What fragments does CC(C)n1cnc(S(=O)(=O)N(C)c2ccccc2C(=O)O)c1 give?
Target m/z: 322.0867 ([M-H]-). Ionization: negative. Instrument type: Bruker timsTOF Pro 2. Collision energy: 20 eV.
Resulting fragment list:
[129.9844,5] (C3H2N2O2S-); [172.0880,6]; [173.0391,14] (C6H9N2O2S-); [214.1348,6]; [236.0502,100] (C10H10N3O2S-); [278.0972,28] (C13H16N3O2S-); [322.0863,24] (C14H16N3O4S-)
